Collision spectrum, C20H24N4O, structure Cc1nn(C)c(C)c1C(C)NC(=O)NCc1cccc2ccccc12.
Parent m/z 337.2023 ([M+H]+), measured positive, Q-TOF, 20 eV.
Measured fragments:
Dominant (>30%): 111.0921,137.1077,337.2028
Intermediate (5-30%): 180.1137
Collision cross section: 177.2
